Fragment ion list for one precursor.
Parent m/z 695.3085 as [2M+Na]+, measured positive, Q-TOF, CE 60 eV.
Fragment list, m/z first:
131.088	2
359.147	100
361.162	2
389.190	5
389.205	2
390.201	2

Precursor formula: C38H40N8NaO4+
Interpret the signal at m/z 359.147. C19H20N4NaO2+
Top-ranked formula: C19H20N4O2
Any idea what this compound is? 4-[3-(2,3-dihydro-1H-indole-1-carbonyl)pyridin-2-yl]-6-methylpiperazin-2-one
Resolved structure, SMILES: C1CN(C(=O)c2cccnc2N2CC(=O)NC(C)C2)c2ccccc21
